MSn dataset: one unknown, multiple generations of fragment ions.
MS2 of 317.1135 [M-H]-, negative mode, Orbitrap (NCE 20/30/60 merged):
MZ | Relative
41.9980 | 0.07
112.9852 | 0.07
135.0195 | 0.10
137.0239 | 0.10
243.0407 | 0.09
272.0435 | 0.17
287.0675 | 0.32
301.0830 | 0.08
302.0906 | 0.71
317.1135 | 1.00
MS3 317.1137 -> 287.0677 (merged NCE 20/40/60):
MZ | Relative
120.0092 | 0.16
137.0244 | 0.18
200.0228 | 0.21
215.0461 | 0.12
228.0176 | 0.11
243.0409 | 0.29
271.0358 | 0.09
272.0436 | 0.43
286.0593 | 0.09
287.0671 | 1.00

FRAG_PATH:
C16H17N2O5- -(C2H6)-> C14H11N2O5-
{"formula": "C16H18N2O5", "smiles": "COc1ccc(NC(=O)c2cc(OC)c(OC)c(OC)c2)cn1"}
